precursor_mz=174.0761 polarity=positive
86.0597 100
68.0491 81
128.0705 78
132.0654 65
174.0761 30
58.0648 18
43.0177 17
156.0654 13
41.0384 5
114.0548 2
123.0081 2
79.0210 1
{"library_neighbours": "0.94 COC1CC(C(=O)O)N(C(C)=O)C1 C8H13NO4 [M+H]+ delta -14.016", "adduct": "[M+H]+", "neutral_mass": "173.0688", "candidate_formulas": "C7H11NO4 (+0.1 ppm)", "formula": "C7H11NO4", "precursor_ion": "C7H12NO4+", "class": "Carboxylic acids and derivatives / Amino acids, peptides, and analogues", "smiles": "CC(=O)N1CC(O)CC1C(=O)O", "instrument": "Orbitrap ID-X", "collision_energy": "NCE 15/20/60 merged"}
